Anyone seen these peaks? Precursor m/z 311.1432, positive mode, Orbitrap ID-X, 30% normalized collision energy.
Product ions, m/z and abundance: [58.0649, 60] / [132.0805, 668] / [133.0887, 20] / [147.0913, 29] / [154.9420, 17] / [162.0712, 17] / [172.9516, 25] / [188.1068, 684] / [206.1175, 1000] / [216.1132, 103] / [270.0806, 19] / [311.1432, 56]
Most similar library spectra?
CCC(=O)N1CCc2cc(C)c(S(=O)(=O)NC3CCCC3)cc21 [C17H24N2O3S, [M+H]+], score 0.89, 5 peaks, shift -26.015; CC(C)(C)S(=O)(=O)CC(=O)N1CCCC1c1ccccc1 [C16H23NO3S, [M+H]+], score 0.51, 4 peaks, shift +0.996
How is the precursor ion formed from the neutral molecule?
[M+H]+
Molecular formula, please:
C15H22N2O3S
Fragment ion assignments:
188.1068 C12H14NO+, 132.0805 C9H10N+, 58.0649 C3H8N+
Hydrogen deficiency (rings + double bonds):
6
Write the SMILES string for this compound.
CCCNS(=O)(=O)c1cc2c(cc1C)CCN2C(=O)CC
Can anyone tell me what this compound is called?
5-METHYL-1-PROPANOYL-N-PROPYL-2,3-DIHYDRO-1H-INDOLE-6-SULFONAMIDE
